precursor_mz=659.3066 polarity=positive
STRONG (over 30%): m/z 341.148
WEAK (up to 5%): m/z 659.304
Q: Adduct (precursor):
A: [2M+Na]+
Q: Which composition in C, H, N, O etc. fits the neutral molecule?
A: C17H22N2O4
Q: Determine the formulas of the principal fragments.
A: 341.148 C17H22N2NaO4+
Q: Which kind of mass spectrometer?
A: Bruker timsTOF Pro 2
Q: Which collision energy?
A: 20 eV
Q: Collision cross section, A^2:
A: 244.5
